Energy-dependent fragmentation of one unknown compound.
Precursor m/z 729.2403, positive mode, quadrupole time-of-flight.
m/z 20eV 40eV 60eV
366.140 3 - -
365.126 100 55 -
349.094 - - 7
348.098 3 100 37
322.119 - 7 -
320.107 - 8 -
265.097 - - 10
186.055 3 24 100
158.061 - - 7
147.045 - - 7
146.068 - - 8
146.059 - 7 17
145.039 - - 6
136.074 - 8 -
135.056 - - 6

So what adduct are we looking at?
[2M+H]+
Which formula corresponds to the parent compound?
C19H16N4O4
Can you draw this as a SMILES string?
NC(=O)Nc1cccc(NC(=O)c2cc(-c3ccc4c(c3)CCO4)no2)c1
